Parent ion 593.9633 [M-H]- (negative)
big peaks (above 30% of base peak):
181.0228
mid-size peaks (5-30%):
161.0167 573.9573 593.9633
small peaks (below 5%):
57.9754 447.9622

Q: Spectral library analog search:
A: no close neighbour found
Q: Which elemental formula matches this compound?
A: C20H14Cl3F6N3O3S
Q: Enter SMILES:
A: Cc1cc(C2=NOC(c3cc(Cl)c(Cl)c(Cl)c3)(C(F)(F)F)C2)sc1C(=O)NCC(=O)NCC(F)(F)F
Q: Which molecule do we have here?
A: Lotilaner
Q: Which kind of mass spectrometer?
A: Orbitrap ID-X
Q: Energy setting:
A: 20% (normalized)
